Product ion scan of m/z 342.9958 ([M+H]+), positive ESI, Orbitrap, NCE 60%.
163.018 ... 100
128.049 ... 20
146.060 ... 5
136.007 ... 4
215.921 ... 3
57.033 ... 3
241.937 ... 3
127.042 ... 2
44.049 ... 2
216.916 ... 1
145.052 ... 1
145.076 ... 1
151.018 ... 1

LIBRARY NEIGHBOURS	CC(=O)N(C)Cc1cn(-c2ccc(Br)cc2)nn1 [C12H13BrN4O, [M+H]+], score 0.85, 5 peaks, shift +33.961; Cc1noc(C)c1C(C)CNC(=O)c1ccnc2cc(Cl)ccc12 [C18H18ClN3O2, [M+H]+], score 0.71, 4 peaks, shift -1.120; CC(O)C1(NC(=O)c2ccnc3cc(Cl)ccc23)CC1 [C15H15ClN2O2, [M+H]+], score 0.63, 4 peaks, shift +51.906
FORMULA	C12H12BrClN4O
SMILES	n1nc(CNC(=O)CC)cn1-c1ccc(Br)cc1Cl
